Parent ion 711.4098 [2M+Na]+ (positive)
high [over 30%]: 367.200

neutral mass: 344.2100
formula: C20H28N2O3
instrument: Bruker timsTOF Pro 2
collision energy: stepped 20/40/60 eV
ccs: 271.1
